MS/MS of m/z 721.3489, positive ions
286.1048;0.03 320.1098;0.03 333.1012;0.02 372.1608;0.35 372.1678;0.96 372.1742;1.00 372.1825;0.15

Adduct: [2M+Na]+
Formula: C18H24FN3O3
Smiles: Cc1cc(CN2CC(F)CC2CN(C)C(=O)c2cc(C)oc2C)on1
Instrument: Bruker timsTOF Pro 2
Collision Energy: 40 eV
Ccs: 256.4
